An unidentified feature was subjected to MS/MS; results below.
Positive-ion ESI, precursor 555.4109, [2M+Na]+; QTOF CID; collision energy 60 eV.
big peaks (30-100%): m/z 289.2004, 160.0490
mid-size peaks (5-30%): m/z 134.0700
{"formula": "C14H26N4O", "name": "3-(2,2-diethylbutyl)-1-[(1-methyl-1H-imidazol-2-yl)methyl]urea", "smiles": "CCC(CC)(CC)CNC(=O)NCc1nccn1C"}
